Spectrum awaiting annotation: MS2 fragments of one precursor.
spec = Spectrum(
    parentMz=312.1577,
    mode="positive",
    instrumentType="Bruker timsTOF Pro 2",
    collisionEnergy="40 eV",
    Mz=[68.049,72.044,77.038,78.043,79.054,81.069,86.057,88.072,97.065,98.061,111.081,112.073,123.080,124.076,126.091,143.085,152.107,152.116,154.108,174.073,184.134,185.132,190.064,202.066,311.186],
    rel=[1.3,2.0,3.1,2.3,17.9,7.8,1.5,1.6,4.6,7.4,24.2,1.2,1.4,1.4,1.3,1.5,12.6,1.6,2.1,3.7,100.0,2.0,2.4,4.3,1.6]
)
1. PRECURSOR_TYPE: [M+Na]+
2. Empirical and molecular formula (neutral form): C17H23NO3
3. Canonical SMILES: O=C(NCC(O)COCC1CC1)C1CC1c1ccccc1
